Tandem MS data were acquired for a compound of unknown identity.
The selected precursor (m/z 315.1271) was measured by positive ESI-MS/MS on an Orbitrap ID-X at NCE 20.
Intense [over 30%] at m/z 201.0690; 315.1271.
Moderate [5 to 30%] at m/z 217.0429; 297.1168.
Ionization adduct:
[M+H]+
Suggest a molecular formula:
C16H18N4OS
Q: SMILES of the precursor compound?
CC(C)CNc1nc(C(=O)Nc2cccc3[nH]ccc23)cs1
